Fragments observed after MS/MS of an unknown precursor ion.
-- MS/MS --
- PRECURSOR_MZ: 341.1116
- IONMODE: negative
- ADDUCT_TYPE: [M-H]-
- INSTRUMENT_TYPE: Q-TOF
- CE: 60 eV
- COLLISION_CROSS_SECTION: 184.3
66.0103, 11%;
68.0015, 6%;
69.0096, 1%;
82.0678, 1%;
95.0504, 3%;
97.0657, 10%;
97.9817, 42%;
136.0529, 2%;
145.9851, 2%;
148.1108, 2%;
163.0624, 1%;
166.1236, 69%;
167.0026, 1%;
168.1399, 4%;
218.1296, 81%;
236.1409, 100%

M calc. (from [M-H]-): 341.1116 + 1.0073 = 342.1189 Da
Accurate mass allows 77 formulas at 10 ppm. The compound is C14H22N4O2S2 (+1.3 ppm, 6 rings plus double bonds).
Interpretation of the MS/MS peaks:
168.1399 C10H18NO-, loss of C4H3N3OS2
166.1236 C10H16NO-, loss of C4H5N3OS2
97.9817 C2N3S-, loss of C12H21NO2S
97.0657 C6H9O-, loss of C8H12N4OS2
68.0015 C2N2O-, loss of C12H21N2OS2
The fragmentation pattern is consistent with CSc1nsc(NC(=O)N2CCCC2C2CCCCC2O)n1, formula C14H22N4O2S2.
